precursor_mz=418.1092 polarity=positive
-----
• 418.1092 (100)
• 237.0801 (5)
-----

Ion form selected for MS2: [M+H]+. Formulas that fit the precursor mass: C19H20ClN5O2S (-1.7 ppm), C10H20ClF4N5O6 (-4.6 ppm), C13H24ClF4NO5S (+4.6 ppm); 102 CHNOPSFCl formulas within 5 ppm. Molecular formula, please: C19H20ClN5O2S. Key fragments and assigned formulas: 237.0801 C10H13N4OS+. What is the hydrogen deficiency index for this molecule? 12. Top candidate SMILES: Cc1ccc(Cl)cc1NC(=O)Cn1cnc2nc(N3CCCCC3)sc2c1=O. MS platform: Orbitrap ID-X. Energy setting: 20% (normalized).
